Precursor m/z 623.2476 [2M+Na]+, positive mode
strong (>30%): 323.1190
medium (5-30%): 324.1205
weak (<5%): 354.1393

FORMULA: C14H18F2N2O3
INSTRUMENT: Bruker timsTOF Pro 2
COLLISION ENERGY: 20 eV
CCS: 229.8
